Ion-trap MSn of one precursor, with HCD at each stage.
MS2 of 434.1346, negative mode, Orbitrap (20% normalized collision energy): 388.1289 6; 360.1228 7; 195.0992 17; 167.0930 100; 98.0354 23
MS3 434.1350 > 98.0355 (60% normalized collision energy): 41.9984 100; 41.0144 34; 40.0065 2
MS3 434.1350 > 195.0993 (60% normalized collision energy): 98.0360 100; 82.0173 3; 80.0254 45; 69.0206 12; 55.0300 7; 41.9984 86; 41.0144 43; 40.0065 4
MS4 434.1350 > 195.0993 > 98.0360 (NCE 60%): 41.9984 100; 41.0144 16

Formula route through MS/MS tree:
C18H21ClN7O4- -(C11H10ClNO3)-> C7H11N6O-
1. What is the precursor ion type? [M+HCOO]-
2. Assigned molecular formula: C17H20ClN7O2
3. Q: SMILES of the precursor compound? O=C(Cn1cnnn1)N1CCN(C(=O)NC2CCc3c(Cl)cccc32)CC1
